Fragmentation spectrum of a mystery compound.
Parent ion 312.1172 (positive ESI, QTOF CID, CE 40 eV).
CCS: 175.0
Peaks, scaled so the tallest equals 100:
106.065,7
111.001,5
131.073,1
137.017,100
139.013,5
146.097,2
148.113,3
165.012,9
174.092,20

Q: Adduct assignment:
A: [M+H]+
Q: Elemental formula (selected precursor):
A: C17H18N3OS+
Q: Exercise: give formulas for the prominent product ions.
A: 174.092 C11H12NO+; 165.012 C7H5N2OS+; 148.113 C10H14N+; 137.017 C6H5N2S+; 106.065 C7H8N+
Q: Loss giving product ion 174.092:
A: C6H6N2S
Q: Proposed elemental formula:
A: C17H17N3OS
Q: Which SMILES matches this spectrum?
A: CC1CCc2ccccc2N1C(=O)Cc1cn2ccsc2n1
